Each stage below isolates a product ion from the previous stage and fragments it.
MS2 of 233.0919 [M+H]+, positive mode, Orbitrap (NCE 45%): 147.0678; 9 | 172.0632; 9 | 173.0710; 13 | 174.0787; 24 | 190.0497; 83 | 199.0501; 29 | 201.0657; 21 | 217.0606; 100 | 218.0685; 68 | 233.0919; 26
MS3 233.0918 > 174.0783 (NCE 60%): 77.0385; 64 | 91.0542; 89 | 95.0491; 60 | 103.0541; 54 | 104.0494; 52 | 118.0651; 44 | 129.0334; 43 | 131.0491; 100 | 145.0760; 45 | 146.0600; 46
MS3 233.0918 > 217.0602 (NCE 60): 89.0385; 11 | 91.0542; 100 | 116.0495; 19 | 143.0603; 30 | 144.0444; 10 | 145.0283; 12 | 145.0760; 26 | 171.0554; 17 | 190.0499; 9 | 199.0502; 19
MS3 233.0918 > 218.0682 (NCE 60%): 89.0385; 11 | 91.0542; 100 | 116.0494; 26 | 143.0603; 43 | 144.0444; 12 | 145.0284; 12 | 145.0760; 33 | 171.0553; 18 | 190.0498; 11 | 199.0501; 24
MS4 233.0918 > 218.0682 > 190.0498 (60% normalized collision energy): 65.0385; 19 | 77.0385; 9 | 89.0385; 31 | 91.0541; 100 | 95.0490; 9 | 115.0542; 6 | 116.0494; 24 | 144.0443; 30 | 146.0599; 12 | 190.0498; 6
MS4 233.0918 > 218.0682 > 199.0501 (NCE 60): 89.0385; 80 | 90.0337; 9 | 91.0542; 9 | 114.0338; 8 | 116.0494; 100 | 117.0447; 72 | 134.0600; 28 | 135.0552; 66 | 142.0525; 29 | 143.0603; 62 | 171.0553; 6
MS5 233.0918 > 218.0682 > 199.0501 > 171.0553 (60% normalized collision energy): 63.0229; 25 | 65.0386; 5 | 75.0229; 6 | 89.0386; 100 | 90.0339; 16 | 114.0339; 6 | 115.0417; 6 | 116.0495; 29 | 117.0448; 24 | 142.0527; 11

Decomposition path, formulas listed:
C12H13N2O3+ -(C2H3O2)-> C10H10N2O+
C12H13N2O3+ -(CH4)-> C11H9N2O3+
C12H13N2O3+ -(CH3)-> C11H10N2O3+ -(CH2N)-> C10H8NO3+
C12H13N2O3+ -(CH3)-> C11H10N2O3+ -(H3O)-> C11H7N2O2+ -(CO)-> C10H7N2O+
Question: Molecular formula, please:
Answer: C12H12N2O3
Question: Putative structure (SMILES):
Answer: COc1ccc(C(=O)O)cc1-c1ccnn1C
